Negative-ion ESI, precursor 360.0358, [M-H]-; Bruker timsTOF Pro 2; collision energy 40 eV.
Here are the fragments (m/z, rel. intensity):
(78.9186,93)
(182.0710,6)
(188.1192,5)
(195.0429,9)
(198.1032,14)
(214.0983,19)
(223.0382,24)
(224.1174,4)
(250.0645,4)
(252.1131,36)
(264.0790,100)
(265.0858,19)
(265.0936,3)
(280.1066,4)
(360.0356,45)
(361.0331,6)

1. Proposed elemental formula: C16H16BrN3O2
2. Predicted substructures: amide; benzene ring; furan; imidazole; aryl bromide
3. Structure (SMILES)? CC(C)(C)c1nc2cc(NC(=O)c3ccc(Br)o3)ccc2[nH]1
